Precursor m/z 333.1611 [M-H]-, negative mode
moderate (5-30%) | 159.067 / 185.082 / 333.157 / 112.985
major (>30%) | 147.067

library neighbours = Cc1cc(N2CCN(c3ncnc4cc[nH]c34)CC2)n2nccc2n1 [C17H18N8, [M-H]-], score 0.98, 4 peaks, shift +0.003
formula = C21H22N2O2
instrument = Orbitrap ID-X
collision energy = NCE 30
